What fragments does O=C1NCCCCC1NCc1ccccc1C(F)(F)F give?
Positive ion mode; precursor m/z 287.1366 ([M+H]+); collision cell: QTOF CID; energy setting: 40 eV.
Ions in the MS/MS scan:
mz:84.0809 intensity:64 id:C5H10N+
mz:109.0450 intensity:10 id:C7H6F+
mz:159.0425 intensity:100 id:C8H6F3+
mz:242.1162 intensity:11 id:C13H15F3N+
